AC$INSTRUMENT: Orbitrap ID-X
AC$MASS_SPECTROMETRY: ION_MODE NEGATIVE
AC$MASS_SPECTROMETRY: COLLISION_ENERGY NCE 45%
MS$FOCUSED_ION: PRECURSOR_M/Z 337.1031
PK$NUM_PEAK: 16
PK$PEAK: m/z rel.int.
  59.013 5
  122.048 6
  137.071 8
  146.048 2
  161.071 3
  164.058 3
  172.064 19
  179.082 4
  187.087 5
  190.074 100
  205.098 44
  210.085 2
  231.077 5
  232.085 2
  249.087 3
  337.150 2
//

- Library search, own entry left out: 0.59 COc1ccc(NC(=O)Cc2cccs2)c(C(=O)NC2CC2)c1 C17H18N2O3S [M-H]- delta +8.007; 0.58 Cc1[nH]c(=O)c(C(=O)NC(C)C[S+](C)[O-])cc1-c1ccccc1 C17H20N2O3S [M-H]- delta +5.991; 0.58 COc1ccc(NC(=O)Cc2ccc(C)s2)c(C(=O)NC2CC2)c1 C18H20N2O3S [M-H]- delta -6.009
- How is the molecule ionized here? [M+HCOO]-
- Elemental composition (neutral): C14H16N2O5
- What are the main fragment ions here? 205.098 C11H13N2O2-; 190.074 C10H10N2O2-; 172.064 C10H8N2O-
